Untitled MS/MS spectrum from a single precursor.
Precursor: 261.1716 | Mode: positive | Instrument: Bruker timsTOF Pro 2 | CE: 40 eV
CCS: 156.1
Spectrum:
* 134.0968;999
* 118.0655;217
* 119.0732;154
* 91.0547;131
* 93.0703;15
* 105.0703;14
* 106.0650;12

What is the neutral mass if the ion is [M+H]+? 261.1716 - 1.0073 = 260.1643 Da.
Elemental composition C14H20N4O (+2.4 ppm, RDBE 7), picked from 8 formulas within 10 ppm.
Sub-formulas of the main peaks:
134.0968 C9H12N+, loss of C5H9N3O
119.0732 C8H9N+, loss of C6H12N3O
118.0655 C8H8N+, loss of C6H13N3O
91.0547 C7H7+, loss of C7H14N4O; benzyl/tropylium
The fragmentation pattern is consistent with CN(Cc1nnc(C)o1)Cc1ccccc1N(C)C, formula C14H20N4O.
